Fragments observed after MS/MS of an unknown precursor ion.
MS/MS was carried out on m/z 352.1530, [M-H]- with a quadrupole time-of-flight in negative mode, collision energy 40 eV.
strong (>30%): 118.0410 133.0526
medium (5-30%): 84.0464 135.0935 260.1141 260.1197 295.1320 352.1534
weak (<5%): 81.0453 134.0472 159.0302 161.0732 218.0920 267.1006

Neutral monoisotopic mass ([M-H]-): 352.1530 + 1.0073 = 353.1603 Da
Elemental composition C17H19N7O2 (+0.7 ppm, RDBE 12), picked from 51 formulas within 10 ppm.
Working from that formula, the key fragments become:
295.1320 C15H15N6O-, loss of C2H3NO
267.1006 C13H11N6O-, loss of C4H7NO
260.1141 C12H14N5O2-, loss of C5H4N2
161.0732 C9H9N2O-, loss of C8H9N5O
159.0302 C7H3N4O-, loss of C10H15N3O
135.0935 C8H11N2-, loss of C9H7N5O2
133.0526 C6H5N4-, loss of C11H13N3O2
118.0410 C6H4N3-, loss of C11H14N4O2
84.0464 C4H6NO-, loss of C13H12N6O
Formula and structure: C17H19N7O2; c1cccc2nnc(NC(=O)C3CCC(=O)N(C)C3c3ccnn3C)n12
